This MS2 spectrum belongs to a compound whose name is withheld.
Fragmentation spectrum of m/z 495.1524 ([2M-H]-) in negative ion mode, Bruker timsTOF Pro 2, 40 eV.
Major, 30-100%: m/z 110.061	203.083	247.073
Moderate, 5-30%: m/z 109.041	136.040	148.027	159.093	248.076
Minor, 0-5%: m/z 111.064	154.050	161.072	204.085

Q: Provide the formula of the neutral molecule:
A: C12H12N2O4
Q: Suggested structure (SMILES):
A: Cc1oc(CNC(=O)c2ccc[nH]2)cc1C(=O)O
